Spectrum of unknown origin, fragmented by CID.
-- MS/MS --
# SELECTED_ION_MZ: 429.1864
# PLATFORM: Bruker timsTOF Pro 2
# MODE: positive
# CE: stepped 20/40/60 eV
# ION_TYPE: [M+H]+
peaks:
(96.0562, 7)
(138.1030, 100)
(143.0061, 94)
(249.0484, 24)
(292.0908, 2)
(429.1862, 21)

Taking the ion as [M+H]+, the neutral mass is 429.1864 - 1.0073 = 428.1791 Da.
formula_candidates=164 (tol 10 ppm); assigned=C23H26ClFN4O; error=+2.8 ppm; rdbe=12
Going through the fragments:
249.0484 C14H11ClFO+, loss of C9H16N4
143.0061 C7H5ClF+, loss of C16H22N4O
138.1030 C7H12N3+, loss of C16H15ClFNO
So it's CC(NCc1ccc(OCc2c(F)cccc2Cl)cc1)c1nnc2n1CCCCC2, which fits C23H26ClFN4O.
